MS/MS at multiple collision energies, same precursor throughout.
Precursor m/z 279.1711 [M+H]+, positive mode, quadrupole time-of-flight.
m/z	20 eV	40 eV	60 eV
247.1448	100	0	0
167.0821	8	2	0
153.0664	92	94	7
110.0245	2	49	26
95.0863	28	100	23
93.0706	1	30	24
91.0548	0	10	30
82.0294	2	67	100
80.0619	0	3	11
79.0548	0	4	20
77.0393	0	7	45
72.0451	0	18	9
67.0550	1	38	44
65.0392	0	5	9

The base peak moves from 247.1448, C14H19N2O2+, at the lowest energy to 82.0294, C4H4NO+, at the highest.
fragments: 247.1448 C14H19N2O2+, 153.0664 C7H9N2O2+, 110.0245 C5H4NO2+, 95.0863 C7H11+, 93.0706 C7H9+, 91.0548 C7H7+, 82.0294 C4H4NO+, 80.0619 C6H8+
formula: C15H22N2O3
smiles: c1c(C)noc1C(=O)N(CCOC)CC1CC=CCC1
name: N-[(cyclohex-3-en-1-yl)methyl]-N-(2-methoxyethyl)-3-methyl-1,2-oxazole-5-carboxamide
